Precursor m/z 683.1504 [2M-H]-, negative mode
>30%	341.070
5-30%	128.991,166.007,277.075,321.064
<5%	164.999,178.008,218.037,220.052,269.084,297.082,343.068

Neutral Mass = 342.0783
Formula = C15H16ClFN2O4
Smiles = CNC(=O)C1CCC(C(=O)O)N(C(=O)c2cc(Cl)ccc2F)C1
Instrument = Bruker timsTOF Pro 2
Collision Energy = 20/40/60 eV combined
Ccs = 249.1
